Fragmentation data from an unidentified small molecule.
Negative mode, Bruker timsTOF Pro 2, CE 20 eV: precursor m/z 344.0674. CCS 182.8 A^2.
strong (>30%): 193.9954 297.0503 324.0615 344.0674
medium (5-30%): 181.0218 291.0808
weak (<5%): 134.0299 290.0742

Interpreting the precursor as [M-H]- gives M = 344.0674 + 1.0073, i.e. 345.0747 Da.
formula_candidates=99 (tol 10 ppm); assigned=C17H13F2N3OS; error=-0.2 ppm; rdbe=12
Here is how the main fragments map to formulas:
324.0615 C17H11FN3OS-, loss of hydrogen fluoride (FH)
297.0503 C16H10FN2OS-, loss of CH2FN
We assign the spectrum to N-[5-(2,4-dimethylphenyl)-1,3,4-thiadiazol-2-yl]-2,4-difluorobenzamide, formula C17H13F2N3OS, SMILES Cc1ccc(-c2nnc(NC(=O)c3ccc(F)cc3F)s2)c(C)c1.
